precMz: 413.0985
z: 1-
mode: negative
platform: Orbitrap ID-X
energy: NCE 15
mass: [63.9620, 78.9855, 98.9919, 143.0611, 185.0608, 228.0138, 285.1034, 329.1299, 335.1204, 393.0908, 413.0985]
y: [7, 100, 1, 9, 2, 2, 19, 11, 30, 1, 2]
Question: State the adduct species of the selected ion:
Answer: [M-H]-
Question: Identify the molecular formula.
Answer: C21H19FN2O4S
Question: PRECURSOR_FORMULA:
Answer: C21H18FN2O4S-
Question: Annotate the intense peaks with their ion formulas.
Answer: 335.1204 C20H16FN2O2-, 285.1034 C19H13N2O-, 78.9855 CH3O2S-
Question: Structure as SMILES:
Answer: CS(=O)(=O)N(CC(=O)Nc1ccc(Oc2ccccc2)cc1)c1ccccc1F
